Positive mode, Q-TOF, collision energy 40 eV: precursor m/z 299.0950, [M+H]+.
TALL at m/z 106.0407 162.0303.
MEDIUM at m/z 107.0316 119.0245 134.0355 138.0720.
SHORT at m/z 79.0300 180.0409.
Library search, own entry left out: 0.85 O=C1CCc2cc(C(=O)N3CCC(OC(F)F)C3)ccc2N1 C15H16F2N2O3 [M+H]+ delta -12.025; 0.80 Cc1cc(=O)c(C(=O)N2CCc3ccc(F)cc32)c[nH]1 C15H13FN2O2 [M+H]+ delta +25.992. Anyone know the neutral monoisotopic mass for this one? 298.0866. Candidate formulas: C8H16F5N2O2P (+2.6 ppm), C15H11FN4O2 (+3.8 ppm), C10H17F2N2O4P (-5.6 ppm), C18H18S2 (+9.2 ppm); 48 CHNOPSFCl formulas within 10 ppm. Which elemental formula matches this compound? C15H11FN4O2. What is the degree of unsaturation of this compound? 12. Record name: 7-(7-fluoro-2,3-dihydro-1H-indole-1-carbonyl)-3H-imidazo[4,5-b]pyridin-2-ol. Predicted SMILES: n1ccc(C(=O)N2CCc3cccc(F)c32)c2nc(O)[nH]c12.
